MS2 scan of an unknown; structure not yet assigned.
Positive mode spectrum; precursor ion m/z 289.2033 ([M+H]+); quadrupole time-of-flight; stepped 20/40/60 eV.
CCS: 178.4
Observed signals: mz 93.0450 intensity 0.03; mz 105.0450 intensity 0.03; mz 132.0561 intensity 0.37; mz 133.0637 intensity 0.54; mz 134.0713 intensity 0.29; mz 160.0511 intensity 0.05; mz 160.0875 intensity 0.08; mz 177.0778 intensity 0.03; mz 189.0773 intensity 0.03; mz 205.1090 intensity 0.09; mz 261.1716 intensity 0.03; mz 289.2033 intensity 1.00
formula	C16H24N4O
smiles	CCC(CC)CN(CC)C(=O)c1ccc2ncn(C)c2n1
